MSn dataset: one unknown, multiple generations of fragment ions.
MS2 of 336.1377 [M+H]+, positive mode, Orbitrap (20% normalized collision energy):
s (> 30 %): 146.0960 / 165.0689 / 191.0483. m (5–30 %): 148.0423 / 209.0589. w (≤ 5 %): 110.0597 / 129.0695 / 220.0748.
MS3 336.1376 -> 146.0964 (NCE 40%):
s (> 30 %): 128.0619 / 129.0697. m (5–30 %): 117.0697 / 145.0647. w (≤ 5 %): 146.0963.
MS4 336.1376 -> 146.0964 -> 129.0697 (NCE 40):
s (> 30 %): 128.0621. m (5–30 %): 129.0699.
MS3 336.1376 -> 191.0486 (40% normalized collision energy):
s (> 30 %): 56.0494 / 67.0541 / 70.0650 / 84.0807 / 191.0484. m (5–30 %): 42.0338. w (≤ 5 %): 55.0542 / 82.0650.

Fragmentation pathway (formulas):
C16H22N3O3S+ -(C6H10N2O3S)-> C10H12N+ -(H3N)-> C10H9+
C16H22N3O3S+ -(C10H11N)-> C6H11N2O3S+
Determine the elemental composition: C16H21N3O3S. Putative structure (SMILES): NS(=O)(=O)CC1CCCN1C(=O)NC1C2Cc3ccccc3C21.
